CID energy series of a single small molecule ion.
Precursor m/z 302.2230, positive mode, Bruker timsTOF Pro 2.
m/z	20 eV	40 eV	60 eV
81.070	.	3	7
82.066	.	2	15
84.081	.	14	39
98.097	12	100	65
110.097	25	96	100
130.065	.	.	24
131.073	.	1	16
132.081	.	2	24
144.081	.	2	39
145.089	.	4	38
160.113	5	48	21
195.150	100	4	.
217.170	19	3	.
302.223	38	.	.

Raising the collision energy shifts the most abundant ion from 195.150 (C11H19N2O+) to 110.097 (C7H12N+).
ADDUCT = [M+H]+
FORMULA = C18H27N3O
SMILES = C=CCNC(=O)C(C)N1CCC(Nc2ccc(C)cc2)CC1
